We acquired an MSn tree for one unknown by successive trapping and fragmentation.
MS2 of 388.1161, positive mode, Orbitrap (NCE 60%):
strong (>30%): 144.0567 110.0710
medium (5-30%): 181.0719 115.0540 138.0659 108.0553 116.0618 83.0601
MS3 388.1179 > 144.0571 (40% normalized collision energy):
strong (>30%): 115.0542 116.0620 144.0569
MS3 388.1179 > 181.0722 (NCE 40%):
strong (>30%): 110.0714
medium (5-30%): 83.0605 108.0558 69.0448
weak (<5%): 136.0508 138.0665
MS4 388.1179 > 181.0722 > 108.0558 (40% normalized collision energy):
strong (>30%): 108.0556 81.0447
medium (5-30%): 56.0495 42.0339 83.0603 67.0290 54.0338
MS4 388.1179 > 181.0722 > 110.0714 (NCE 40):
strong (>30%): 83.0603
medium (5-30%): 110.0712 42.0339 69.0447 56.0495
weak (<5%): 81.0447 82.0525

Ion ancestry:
C18H19ClN5O3+ -(C11H10ClNO)-> C7H9N4O2+ -(C2H3NO2)-> C5H6N3+
C18H19ClN5O3+ -(C11H10ClNO)-> C7H9N4O2+ -(C2HNO2)-> C5H8N3+
Precursor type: [M+H]+
What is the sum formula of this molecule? C18H18ClN5O3
Suggested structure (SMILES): Cn1ccnc1C1(CNC(=O)C2CC2c2ccc(Cl)cc2)NC(=O)NC1=O
